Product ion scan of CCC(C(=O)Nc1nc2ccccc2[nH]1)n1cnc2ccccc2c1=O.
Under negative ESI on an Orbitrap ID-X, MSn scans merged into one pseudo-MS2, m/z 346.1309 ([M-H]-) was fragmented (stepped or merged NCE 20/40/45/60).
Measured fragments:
MAJOR, > 30 %: 132.0567 145.0405 158.0358
MODERATE, 5–30 %: 41.9984 142.0412 171.0439 200.0828 346.1309
MINOR, ≤ 5 %: 117.0459 131.0490
